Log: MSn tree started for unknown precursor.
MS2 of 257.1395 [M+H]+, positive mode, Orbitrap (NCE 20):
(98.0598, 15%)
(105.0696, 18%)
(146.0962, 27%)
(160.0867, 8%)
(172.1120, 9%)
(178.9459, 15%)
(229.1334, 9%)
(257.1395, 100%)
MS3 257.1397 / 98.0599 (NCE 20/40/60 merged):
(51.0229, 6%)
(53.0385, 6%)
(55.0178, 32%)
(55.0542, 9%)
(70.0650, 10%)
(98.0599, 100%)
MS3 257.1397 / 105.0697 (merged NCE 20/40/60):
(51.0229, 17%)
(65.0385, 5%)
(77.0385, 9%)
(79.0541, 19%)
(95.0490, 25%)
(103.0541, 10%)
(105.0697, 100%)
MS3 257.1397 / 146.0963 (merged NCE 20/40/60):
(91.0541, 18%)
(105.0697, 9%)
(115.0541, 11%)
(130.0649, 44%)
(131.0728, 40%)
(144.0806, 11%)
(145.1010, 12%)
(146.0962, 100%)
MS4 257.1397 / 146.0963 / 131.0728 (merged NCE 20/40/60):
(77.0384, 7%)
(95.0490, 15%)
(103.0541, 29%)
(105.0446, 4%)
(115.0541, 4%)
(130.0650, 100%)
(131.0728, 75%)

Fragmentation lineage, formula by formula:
C14H17N4O+, minus C9H9N3 gives C5H8NO+
FORMULA	C14H16N4O
SMILES	Cc1ccc(-c2cn(CC3CNC(=O)C3)nn2)cc1
